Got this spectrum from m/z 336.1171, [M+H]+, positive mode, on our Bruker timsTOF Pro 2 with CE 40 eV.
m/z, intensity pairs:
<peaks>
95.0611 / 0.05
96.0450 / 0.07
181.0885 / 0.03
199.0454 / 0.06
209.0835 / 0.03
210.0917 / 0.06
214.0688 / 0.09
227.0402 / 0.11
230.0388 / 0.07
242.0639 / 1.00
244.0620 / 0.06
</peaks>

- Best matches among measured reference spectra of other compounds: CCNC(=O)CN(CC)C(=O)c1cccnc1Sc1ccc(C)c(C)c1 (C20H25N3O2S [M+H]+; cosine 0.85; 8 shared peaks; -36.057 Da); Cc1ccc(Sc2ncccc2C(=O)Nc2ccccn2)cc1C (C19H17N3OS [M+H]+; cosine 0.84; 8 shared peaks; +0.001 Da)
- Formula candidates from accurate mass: C15H20ClF2NO3 (-0.5 ppm), C13H16F3N3O4 (+1.6 ppm), C19H17N3OS (+1.8 ppm), C8H17ClF3N7O2 (+4.1 ppm), C21H18ClNO (+6.4 ppm); 68 CHNOPSFCl formulas within 10 ppm
- Identify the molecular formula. C19H17N3OS
- Which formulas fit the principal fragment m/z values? 242.0639 C14H12NOS+; 230.0388 C11H8N3OS+; 227.0402 C13H9NOS+; 214.0688 C13H12NS+; 199.0454 C12H9NS+; 95.0611 C5H7N2+
- What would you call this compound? 2-[(3,4-dimethylphenyl)sulfanyl]-N-(pyridin-4-yl)pyridine-3-carboxamide
- SMILES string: Cc1ccc(Sc2ncccc2C(=O)Nc2ccncc2)cc1C
